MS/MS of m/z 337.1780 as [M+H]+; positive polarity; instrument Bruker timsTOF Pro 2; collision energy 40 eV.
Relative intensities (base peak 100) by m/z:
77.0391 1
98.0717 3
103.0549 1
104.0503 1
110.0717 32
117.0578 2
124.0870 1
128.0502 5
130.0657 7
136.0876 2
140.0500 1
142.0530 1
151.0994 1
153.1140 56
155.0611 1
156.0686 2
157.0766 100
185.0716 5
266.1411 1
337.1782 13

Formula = C18H20N6O
Smiles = CCc1nnc2n1CCN(C(=O)Cc1cnn(-c3ccccc3)c1)C2
Name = 1-{3-ethyl-5H,6H,7H,8H-[1,2,4]triazolo[4,3-a]pyrazin-7-yl}-2-(1-phenyl-1H-pyrazol-4-yl)ethan-1-one
